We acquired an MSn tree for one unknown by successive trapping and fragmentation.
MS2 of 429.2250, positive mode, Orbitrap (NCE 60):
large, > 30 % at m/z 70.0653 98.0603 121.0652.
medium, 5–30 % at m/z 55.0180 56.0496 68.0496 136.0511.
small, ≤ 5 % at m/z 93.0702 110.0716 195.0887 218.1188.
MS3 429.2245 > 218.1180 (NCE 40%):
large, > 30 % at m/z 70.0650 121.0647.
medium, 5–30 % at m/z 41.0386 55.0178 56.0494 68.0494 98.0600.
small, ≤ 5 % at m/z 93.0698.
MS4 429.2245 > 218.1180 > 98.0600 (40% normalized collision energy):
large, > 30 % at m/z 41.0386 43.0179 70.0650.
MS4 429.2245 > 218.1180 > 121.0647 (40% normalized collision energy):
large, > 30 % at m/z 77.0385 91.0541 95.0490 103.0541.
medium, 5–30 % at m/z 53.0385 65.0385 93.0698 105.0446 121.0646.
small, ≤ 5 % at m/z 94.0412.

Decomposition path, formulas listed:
C21H29N6O4+ -(C8H13N5O2)-> C13H16NO2+ -(C8H8O)-> C5H8NO+
C21H29N6O4+ -(C8H13N5O2)-> C13H16NO2+ -(C5H7NO)-> C8H9O+
{"adduct": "[M+H]+", "formula": "C21H28N6O4", "smiles": "c1cc(OCC(=O)NC2CC2)ccc1C(C)NC(=O)Nc1cc(C)n(CC(=O)NC)n1"}
